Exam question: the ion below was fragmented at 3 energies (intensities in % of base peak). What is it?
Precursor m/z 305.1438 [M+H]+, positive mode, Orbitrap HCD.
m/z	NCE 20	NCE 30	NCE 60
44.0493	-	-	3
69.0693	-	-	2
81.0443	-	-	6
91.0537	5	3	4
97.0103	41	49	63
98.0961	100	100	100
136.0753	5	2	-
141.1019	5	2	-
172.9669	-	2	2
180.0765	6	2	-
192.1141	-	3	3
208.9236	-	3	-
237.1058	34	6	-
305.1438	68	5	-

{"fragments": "237.1058 C12H17N2OS+; 98.0961 C6H12N+; 97.0103 C5H5S+", "formula": "C15H20N4OS", "smiles": "C(=O)(NCc1cccs1)N1CCC(Cn2ccnc2)CC1"}
